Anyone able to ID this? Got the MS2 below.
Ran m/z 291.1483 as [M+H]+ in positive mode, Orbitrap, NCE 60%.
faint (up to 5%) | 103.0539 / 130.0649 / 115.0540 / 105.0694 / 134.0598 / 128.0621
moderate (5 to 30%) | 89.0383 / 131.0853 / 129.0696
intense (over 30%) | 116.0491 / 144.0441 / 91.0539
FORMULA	C19H18N2O
SMILES	c1(C#N)cccc(C(=O)N2CCC(c3ccccc3)C2)c1C
NAME	2-methyl-3-(3-phenylpyrrolidine-1-carbonyl)benzonitrile
